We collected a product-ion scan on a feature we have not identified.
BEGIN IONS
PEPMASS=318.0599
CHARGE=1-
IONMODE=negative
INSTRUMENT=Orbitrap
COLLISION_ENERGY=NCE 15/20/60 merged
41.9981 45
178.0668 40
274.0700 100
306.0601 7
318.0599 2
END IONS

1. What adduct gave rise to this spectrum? [M-H]-
2. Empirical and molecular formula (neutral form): C16H14FNO3S
3. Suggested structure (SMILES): O=C(O)c1ccc(CNC(=O)C2CC2c2ccc(F)cc2)s1
